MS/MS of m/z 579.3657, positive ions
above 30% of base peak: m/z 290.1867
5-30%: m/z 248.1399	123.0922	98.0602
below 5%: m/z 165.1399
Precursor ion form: [2M+H]+. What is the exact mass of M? 289.1790. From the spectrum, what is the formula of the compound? C16H23N3O2. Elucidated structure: CC(C)N(C)c1cccc(NC(=O)C2CCCC(=O)N2)c1. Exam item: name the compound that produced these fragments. (2R)-N-{3-[methyl(propan-2-yl)amino]phenyl}-6-oxopiperidine-2-carboxamide. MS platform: Bruker timsTOF Pro 2. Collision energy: 20/40/60 eV combined. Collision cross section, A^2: 235.1.
